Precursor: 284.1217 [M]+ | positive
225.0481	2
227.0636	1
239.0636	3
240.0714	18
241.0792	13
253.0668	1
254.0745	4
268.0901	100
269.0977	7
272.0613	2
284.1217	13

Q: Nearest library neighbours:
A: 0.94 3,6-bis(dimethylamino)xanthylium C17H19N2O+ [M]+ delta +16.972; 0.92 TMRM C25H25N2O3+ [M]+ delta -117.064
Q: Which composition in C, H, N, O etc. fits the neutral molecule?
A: C16H18N3S+
Q: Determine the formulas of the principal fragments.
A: 269.0977 C15H15N3S+, 268.0901 C15H14N3S+, 254.0745 C14H12N3S+, 241.0792 C14H13N2S+, 240.0714 C14H12N2S+
Q: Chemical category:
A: Organoheterocyclic compounds / Benzothiazines
Q: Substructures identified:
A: aniline nitrogen; benzene ring
Q: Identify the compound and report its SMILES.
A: CN(C)c1ccc2nc3ccc(=[N+](C)C)cc-3sc2c1
Q: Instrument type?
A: Orbitrap ID-X
Q: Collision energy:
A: NCE 60
